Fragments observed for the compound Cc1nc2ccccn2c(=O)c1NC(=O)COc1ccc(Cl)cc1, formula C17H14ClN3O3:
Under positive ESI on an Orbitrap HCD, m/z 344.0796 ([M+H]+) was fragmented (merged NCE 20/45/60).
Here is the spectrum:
m/z	Abundance (%)
96.0440	9
119.0600	14
131.0600	13
146.0709	19
146.0836	6
147.0787	10
171.0788	5
174.0659	10
175.0738	10
188.0817	8
198.0659	8
199.0738	8
202.0609	14
216.0767	5
326.0689	6
344.0795	100
